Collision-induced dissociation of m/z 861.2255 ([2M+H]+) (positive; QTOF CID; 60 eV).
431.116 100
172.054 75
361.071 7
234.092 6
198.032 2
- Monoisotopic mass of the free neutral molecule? 430.1087
- Top-ranked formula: C18H18F4N4O2S
- Top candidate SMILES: O=C(NCC1(c2cc(F)cc(C(F)(F)F)c2)CC1)Nc1nnc(C2CCCO2)s1
- Name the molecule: 3-({1-[3-fluoro-5-(trifluoromethyl)phenyl]cyclopropyl}methyl)-1-[5-(oxolan-2-yl)-1,3,4-thiadiazol-2-yl]urea
